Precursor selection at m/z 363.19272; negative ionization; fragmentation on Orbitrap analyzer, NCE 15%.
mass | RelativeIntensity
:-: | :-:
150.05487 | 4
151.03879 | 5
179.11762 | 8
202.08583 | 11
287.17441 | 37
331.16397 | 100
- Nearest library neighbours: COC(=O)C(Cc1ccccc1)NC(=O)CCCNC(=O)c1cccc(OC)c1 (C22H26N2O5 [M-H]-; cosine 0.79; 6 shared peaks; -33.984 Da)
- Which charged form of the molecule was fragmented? [M-H]-
- Deduce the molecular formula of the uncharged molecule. C19H28N2O5
- What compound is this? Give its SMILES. COC(=O)C(CC(C)C)NC(=O)CCCNC(=O)c1ccc(OC)cc1
- Molecule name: methyl N-(4-(((4-methoxyphenyl)carbonyl)amino)butanoyl)leucinate
